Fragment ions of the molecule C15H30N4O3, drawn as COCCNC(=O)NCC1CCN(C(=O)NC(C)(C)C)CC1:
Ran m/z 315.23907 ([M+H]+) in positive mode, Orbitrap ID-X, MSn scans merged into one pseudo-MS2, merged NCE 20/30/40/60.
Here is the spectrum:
98.09628 : 100.0%,
141.10206 : 63.7%,
242.14963 : 17.6%,
44.04943 : 10.0%,
210.12359 : 8.6%,
167.08138 : 7.8%,
69.06973 : 5.5%,
184.10792 : 5.4%,
41.03858 : 5.2%,
56.04940 : 5.2%,
259.17589 : 4.6%,
42.03382 : 4.0%,
70.06500 : 3.8%,
81.06973 : 3.7%,
76.07544 : 3.5%,
84.08065 : 3.3%
